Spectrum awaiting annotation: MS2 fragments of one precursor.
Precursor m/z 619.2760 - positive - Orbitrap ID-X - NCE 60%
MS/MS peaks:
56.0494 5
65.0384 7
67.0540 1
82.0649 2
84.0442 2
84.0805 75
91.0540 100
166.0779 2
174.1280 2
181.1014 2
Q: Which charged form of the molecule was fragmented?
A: [M+H]+
Q: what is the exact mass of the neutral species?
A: 618.2690
Q: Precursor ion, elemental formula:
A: C33H39N4O8+
Q: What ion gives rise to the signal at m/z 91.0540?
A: C7H7+
Q: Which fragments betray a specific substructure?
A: 91.0540 = benzyl/tropylium
Q: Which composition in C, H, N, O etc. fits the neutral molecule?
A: C33H38N4O8
Q: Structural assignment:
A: O=C(CCC(NC(=O)OCc1ccccc1)C(=O)O)NCCCCC(NC(=O)OCc1ccccc1)C(=O)Nc1ccccc1
